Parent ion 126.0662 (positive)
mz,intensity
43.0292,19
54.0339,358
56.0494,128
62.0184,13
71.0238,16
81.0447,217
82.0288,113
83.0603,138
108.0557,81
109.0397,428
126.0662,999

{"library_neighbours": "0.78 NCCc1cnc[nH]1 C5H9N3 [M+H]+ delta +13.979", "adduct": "[M+H]+", "neutral_mass": "125.0589", "formula": "C5H7N3O", "class": "Pyrimidines and pyrimidine derivatives", "np_class": "Alkaloids / Pseudoalkaloids / pteridine alkaloids", "groups": "pyrimidine", "smiles": "Cc1cnc(=O)[nH]c1N", "name": "5-Methylcytosine", "reported_from": "Luffa aegyptiaca, Luffa acutangula, Coccinia grandis and 2 more", "instrument": "Orbitrap ID-X, MSn scans merged into one pseudo-MS2", "collision_energy": "merged NCE 20/40/45/60"}
